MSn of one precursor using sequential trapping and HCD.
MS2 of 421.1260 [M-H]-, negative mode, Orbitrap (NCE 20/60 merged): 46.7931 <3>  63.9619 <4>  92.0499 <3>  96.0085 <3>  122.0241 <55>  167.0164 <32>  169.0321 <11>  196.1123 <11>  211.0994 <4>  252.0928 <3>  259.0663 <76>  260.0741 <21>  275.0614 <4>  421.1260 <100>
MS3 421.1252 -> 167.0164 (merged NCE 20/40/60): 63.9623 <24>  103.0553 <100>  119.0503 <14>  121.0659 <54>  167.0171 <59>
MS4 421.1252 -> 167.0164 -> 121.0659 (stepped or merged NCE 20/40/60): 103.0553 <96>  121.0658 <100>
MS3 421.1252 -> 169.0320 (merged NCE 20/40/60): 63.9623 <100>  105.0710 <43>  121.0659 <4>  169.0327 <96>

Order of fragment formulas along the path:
C20H25N2O4S2- -(C12H18N2O2S)-> C8H7O2S-
C20H25N2O4S2- -(C12H16N2O2S)-> C8H9O2S-
1. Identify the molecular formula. C20H26N2O4S2
2. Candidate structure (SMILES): Cc1ccc(C)c(S(=O)(=O)Nc2ccc(S(=O)(=O)NC3CCCCC3)cc2)c1
